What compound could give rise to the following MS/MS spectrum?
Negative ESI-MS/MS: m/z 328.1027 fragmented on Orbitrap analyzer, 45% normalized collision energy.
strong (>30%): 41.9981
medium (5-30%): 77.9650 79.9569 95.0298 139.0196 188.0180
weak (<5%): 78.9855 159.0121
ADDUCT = [M-H]-
NEUTRAL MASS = 329.1097
PRECURSOR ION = C15H19FNO4S-
FRAGMENTS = 79.9569 O3S-; 77.9650 NO2S-; 41.9981 CNO-
DIAGNOSTIC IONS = 41.9981 = cyanate
FORMULA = C15H20FNO4S
RDBE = 6
GROUPS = amide, sulfonamide, benzene ring, aryl fluoride
SMILES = O=C(CCC1CCCOC1)NS(=O)(=O)Cc1cccc(F)c1
